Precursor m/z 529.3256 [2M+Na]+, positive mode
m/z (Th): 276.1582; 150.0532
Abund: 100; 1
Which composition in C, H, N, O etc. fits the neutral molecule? C14H23NO3
State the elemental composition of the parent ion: C28H46N2NaO6+
Identify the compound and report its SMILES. O=C(C1CCOC1)N1CCC12CCC(CO)CC2
MS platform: Bruker timsTOF Pro 2
Collision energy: 40 eV
CCS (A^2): 220.3
